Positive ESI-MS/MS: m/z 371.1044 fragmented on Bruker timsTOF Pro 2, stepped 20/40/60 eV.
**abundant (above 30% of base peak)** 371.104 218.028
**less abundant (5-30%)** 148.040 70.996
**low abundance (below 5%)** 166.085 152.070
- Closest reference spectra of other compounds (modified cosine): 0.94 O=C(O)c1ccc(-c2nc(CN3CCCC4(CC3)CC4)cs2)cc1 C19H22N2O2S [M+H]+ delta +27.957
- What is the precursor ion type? [M+H]+
- Elemental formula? C17H17F3N2O2S
- Determine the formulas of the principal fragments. 218.028 C11H8NO2S+
- Substructure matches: carboxylic acid, tertiary amine, benzene ring, piperidine, thiazole, trifluoromethyl
- Can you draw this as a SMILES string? c1cc(C(=O)O)ccc1-c1nc(CN2CCC(C(F)(F)F)CC2)cs1
